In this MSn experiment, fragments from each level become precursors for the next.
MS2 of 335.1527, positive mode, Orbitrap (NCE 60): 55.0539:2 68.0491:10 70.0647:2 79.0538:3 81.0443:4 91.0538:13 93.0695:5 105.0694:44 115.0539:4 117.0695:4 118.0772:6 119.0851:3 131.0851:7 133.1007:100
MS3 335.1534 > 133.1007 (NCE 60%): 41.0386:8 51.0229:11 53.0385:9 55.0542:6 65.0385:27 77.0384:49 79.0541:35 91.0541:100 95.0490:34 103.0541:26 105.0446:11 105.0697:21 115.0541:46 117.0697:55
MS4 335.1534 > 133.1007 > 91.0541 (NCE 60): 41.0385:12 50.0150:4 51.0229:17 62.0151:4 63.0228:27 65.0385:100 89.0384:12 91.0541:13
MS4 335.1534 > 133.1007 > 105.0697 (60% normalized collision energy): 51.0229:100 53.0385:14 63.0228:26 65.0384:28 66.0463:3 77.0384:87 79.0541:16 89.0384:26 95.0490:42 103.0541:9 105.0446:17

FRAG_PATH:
C16H23N4O2S+ -(C6H10N4O2S)-> C10H13+ -(C3H6)-> C7H7+
C16H23N4O2S+ -(C6H10N4O2S)-> C10H13+ -(C2H4)-> C8H9+
{"adduct": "[M+H]+", "formula": "C16H22N4O2S", "smiles": "Cc1cc(C)c(C)c(S(=O)(=O)N2CCC(n3ccnn3)C2)c1C"}
